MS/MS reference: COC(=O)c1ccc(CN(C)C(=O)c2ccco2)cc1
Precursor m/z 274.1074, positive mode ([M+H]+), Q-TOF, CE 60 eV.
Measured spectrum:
**INTENSE [above 30% of base peak]** 90.0468 [C7H6+]	91.0546 [C7H7+]	121.0651 [C8H9O+]
**MODERATE [5-30%]** 77.0391 [C6H5+]	78.0470 [C6H6+]	89.0390 [C7H5+]	106.0417 [C7H6O+]	118.0417 [C8H6O+]
Ion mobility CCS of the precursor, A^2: 162.8
